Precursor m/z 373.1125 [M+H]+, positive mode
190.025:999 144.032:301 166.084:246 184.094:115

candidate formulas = C15H15F3N4O4 (+1.8 ppm), C11H20F4O9 (+2.4 ppm), C15H20F4O4S (+9.1 ppm); 130 CHNOPSFCl formulas within 10 ppm
formula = C15H15F3N4O4
smiles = O=C(c1n[nH]c2ccc([N+](=O)[O-])cc12)N1CCC(C(F)(F)F)C(CO)C1
instrument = Bruker timsTOF Pro 2
collision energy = 40 eV
ccs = 180.9
